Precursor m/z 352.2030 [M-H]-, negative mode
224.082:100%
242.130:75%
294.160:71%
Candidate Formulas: C21H27N3O2 (-0.1 ppm), C18H31ClF3N (+1.6 ppm), C18H28FN3O3 (-3.4 ppm), C16H27F4N3O (+3.5 ppm); 14 CHNOPSFCl formulas within 5 ppm
Formula: C21H27N3O2
Precursor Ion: C21H26N3O2-
Fragments: 242.130 C14H16N3O-
Smiles: Cc1cc(N2CCOCC2)nc2ccc(NC(=O)C3CCCCC3)cc12
Instrument: Orbitrap ID-X
Collision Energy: 60% (normalized)
